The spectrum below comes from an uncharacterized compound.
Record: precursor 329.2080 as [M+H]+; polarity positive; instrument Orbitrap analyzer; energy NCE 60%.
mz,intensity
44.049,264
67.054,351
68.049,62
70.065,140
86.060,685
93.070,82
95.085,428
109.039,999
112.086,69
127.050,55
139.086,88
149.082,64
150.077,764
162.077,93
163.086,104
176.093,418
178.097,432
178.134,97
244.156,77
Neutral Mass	328.2012
Precursor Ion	C17H25N6O+
Fragments	176.093 C8H10N5+, 150.077 C6H8N5+, 95.085 C7H11+, 86.060 C4H8NO+, 67.054 C5H7+
Formula	C17H24N6O
Rdbe	9
Groups	amide, aniline nitrogen, piperazine, pyrazole, pyrimidine
Smiles	CC(=O)N1CCN(c2ncnc3c2cnn3C)CC12CCCCC2
Name	1-(4-{1-methyl-1H-pyrazolo[3,4-d]pyrimidin-4-yl}-1,4-diazaspiro[5.5]undecan-1-yl)ethan-1-one
